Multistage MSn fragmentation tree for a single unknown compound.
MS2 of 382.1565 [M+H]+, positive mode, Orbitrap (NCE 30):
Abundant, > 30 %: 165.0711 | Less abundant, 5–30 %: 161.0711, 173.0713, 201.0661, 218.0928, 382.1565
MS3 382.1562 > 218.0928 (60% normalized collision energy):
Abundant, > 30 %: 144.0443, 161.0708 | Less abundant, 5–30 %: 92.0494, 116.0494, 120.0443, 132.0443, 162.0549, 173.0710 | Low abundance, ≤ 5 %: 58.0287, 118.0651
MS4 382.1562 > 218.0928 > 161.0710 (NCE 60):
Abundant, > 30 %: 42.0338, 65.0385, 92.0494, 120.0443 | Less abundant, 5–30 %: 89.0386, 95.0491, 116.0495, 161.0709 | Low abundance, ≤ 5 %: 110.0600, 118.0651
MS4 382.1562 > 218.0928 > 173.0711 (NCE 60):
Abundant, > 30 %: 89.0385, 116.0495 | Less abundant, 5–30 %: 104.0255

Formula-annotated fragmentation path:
C21H21FN3O3+ -(C10H9FO)-> C11H12N3O2+ -(C2H3NO)-> C9H9N2O+
C21H21FN3O3+ -(C10H9FO)-> C11H12N3O2+ -(CH3NO)-> C10H9N2O+
FORMULA: C21H20FN3O3
SMILES: c1ccc2c(=O)n(CC(=O)NC3CCc4cc(F)c(OC)cc43)c(C)nc2c1
